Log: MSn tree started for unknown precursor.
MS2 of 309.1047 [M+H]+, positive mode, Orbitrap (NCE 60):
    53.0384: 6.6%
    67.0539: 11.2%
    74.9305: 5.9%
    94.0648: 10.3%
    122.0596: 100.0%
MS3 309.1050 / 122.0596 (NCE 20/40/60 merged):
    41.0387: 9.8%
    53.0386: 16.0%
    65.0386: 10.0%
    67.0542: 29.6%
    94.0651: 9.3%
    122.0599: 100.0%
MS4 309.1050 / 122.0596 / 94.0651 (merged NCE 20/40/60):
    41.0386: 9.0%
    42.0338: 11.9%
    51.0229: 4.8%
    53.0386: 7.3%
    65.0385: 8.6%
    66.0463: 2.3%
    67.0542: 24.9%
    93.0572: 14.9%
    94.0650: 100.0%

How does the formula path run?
C15H15F2N2O3+, minus C8H7F2NO2 gives C7H8NO+, minus CO gives C6H8N+
Q: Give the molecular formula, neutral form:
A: C15H14F2N2O3
Q: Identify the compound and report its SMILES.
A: Cc1cc(C(=O)NC(C(=O)O)c2cc(F)ccc2F)c(C)[nH]1
